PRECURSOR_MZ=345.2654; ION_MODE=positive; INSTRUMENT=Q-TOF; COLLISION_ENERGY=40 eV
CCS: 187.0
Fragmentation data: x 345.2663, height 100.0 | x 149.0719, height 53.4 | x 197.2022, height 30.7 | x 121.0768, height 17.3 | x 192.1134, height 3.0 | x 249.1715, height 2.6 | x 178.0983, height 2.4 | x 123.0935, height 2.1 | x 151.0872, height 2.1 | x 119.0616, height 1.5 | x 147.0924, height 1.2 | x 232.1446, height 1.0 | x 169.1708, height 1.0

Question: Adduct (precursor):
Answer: [M+H]+
Question: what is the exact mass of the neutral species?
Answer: 344.2576
Question: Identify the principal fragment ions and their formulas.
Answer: 197.2022 C12H25N2+, 192.1134 C10H14N3O+, 149.0719 C8H9N2O+, 121.0768 C7H9N2+
Question: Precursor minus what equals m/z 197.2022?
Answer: C8H8N2O
Question: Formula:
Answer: C20H32N4O
Question: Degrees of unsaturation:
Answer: 7
Question: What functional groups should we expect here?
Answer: amide, tertiary amine, imidazole
Question: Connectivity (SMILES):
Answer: O=C(C1CCCc2nccn21)N1CCCN(CC2CCCCC2)CC1
Question: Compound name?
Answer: 1-(cyclohexylmethyl)-4-{5H,6H,7H,8H-imidazo[1,2-a]pyridine-5-carbonyl}-1,4-diazepane
